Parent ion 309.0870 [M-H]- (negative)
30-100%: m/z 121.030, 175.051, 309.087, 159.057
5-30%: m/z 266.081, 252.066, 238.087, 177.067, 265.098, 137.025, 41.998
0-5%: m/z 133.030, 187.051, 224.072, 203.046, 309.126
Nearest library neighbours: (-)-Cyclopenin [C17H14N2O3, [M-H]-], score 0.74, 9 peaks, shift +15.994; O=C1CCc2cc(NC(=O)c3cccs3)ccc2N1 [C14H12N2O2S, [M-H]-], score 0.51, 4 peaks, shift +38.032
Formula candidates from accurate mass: C9H15F5N2O4 (-3.0 ppm), C17H14N2O4 (-3.5 ppm), C6H15F4N6O2P (+4.0 ppm); 29 CHNOPSFCl formulas within 5 ppm
Determine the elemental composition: C17H14N2O4
Neutral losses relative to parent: CHNO (isocyanic acid) to 266.081
Pathway, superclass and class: Alkaloids; Anthranilic acid alkaloids; Benzodiazepine alkaloids
Proposed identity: (-)-Cyclopenol
SMILES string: CN1C(=O)c2ccccc2NC(=O)C12OC2c1cccc(O)c1
What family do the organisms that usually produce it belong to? Trichocomaceae
Instrument: Orbitrap ID-X
Which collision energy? NCE 15%
